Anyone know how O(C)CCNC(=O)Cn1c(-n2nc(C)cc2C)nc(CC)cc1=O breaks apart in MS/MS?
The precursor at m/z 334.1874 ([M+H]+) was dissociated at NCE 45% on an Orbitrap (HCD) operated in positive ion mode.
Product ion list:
strong (>30%): 109.0756 [C6H9N2+] 219.1239 [C11H15N4O+]
medium (5-30%): 45.0333 [C2H5O+] 56.0491 [C3H6N+] 97.0756 [C5H9N2+] 123.0550 [C6H7N2O+] 231.1240 [C12H15N4O+]
